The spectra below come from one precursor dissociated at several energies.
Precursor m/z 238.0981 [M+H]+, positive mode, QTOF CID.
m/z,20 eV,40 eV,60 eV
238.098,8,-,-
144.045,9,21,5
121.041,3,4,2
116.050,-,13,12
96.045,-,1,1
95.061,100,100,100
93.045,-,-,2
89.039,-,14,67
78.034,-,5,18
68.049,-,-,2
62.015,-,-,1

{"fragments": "144.045 C9H6NO+, 116.050 C8H6N+, 95.061 C5H7N2+, 78.034 C5H4N+", "formula": "C14H11N3O", "smiles": "O=C(Nc1ccncc1)c1cc2ccccc2[nH]1"}
